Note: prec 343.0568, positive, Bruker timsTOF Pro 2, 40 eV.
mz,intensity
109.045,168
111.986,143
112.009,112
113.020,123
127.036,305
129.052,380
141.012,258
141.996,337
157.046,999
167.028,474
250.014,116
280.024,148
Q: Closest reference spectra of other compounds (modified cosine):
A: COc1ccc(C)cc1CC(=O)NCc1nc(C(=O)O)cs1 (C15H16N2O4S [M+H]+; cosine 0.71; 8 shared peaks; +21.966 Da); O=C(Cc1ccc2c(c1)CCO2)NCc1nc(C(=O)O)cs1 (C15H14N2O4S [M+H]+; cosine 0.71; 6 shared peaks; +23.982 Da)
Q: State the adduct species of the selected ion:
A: [M+H]+
Q: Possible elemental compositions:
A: C14H12F2N2O4S (+2.7 ppm), C12H15ClF3N2O2P (-4.8 ppm), C17H6F4N4 (-9.8 ppm); 132 CHNOPSFCl formulas within 10 ppm
Q: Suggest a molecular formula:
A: C14H12F2N2O4S
Q: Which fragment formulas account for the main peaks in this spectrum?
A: 280.024 C13H8F2NO2S+; 157.046 C8H7F2O+; 129.052 C7H7F2+; 127.036 C7H5F2+; 113.020 C6H3F2+; 112.009 C4H4N2S+; 111.986 C4H2NOS+; 109.045 C7H6F+
Q: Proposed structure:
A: CC(Oc1ccc(F)c(F)c1)C(=O)NCc1nc(C(=O)O)cs1
